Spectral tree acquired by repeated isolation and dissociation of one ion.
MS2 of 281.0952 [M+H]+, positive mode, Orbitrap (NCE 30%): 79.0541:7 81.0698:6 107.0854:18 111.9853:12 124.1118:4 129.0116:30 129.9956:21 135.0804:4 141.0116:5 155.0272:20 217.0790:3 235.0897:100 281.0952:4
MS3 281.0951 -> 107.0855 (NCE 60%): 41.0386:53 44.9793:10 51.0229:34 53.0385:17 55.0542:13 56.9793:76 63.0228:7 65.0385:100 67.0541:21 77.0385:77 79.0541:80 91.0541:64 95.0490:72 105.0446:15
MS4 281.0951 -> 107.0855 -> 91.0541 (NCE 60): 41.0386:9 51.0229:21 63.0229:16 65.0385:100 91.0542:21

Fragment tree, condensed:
C13H17N2O3S+ -(C5H6N2O3S)-> C8H11+ -(CH4)-> C7H7+
FORMULA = C13H16N2O3S
SMILES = O=C(O)C1CC2CCCCC2N1C(=O)c1cscn1
